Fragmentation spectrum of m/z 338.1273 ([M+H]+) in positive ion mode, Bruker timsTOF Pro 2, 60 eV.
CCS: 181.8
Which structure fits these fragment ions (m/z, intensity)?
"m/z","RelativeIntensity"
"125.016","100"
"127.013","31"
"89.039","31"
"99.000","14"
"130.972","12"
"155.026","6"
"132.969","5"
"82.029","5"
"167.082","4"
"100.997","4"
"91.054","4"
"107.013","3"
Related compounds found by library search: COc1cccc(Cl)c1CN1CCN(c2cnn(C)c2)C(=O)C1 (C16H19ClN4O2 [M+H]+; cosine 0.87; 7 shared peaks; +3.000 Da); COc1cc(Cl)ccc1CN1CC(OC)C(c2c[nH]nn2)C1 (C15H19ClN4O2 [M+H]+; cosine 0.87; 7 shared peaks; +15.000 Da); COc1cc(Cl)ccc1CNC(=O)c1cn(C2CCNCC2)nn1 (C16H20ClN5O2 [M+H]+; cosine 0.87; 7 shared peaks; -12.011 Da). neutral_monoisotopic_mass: 337.1193. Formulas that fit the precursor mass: C15H12FN9 (+0.2 ppm), C16H20ClN3O3 (+2.1 ppm), C9H14F3N9O2 (-6.6 ppm), C17H23NO2S2 (+8.9 ppm), C21H20ClNO (-9.8 ppm); 62 CHNOPSFCl formulas within 10 ppm. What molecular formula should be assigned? C16H20ClN3O3. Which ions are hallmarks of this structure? 125.016 = chlorobenzyl; 91.054 = benzyl/tropylium. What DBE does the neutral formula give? 8. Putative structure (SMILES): COc1cc(Cl)ccc1CNC(=O)NCc1cc(C(C)C)no1.
